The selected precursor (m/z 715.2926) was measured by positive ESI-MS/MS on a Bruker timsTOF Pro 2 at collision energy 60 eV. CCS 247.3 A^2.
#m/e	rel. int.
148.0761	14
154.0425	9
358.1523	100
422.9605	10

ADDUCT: [2M+H]+
NEUTRAL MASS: 357.1437
FORMULA: C17H19N5O4
SMILES: Cn1cnnc1CNC(=O)C1CCCN1C(=O)c1ccc2c(c1)OCO2
